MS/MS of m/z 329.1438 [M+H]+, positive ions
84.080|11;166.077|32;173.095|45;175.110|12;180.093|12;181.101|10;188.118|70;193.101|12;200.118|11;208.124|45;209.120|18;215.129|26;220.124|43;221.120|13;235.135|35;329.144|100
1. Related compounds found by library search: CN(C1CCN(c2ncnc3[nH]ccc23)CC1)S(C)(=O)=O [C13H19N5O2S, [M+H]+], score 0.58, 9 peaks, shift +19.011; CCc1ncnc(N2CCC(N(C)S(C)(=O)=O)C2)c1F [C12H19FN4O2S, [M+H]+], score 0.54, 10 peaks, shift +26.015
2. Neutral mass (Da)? 328.1369
3. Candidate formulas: C14H21FN4O2S (-1.2 ppm), C14H27ClFO3P (-1.6 ppm), C11H19F3N4O4 (+2.1 ppm), C13H28O5S2 (-3.9 ppm); 22 CHNOPSFCl formulas within 5 ppm
4. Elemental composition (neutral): C14H21FN4O2S
5. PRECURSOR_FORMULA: C14H22FN4O2S+
6. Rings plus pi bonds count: 6
7. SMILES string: CN(C1CCN(c2ncnc(C3CC3)c2F)CC1)S(C)(=O)=O
8. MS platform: Orbitrap ID-X
9. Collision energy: 45% (normalized)
